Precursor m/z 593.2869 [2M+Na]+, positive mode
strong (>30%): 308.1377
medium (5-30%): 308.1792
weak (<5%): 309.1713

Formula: C16H19N3O2
Fragments: 308.1377 C16H19N3NaO2+
Rdbe: 9
Instrument: Bruker timsTOF Pro 2
Collision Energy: 60 eV
Ccs: 253.4
